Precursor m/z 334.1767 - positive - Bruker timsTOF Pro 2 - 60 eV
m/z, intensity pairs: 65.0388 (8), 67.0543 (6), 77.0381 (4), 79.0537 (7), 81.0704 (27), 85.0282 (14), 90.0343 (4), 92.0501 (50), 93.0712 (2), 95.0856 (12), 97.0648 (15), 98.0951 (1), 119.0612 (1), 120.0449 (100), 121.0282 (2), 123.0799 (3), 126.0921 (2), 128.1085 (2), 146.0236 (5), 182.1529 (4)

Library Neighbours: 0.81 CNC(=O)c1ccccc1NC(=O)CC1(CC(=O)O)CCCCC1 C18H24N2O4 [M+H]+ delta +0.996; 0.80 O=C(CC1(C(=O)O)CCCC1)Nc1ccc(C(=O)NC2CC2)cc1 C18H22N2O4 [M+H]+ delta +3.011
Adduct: [M+H]+
Formula: C17H23N3O4
Fragments: 120.0449 C7H6NO+; 97.0648 C6H9O+; 95.0856 C7H11+; 92.0501 C6H6N+; 85.0282 C4H5O2+; 81.0704 C6H9+; 79.0537 C6H7+; 65.0388 C5H5+
Diagnostic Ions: 77.0381 = phenyl
Name: N-{4-[(carbamoylmethyl)carbamoyl]phenyl}-3-(oxan-2-yl)propanamide
Smiles: NC(=O)CNC(=O)c1ccc(NC(=O)CCC2CCCCO2)cc1
